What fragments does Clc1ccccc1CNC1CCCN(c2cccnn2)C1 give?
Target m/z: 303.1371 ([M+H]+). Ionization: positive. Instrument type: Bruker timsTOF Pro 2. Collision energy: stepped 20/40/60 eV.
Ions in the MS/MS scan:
81.0459 24 C4H5N2+
107.0612 24 C6H7N2+
108.0565 179
120.0566 115
125.0162 75 C7H6Cl+
134.0721 207 C7H8N3+
162.1034 999 C9H12N3+
303.1375 457 C16H20ClN4+
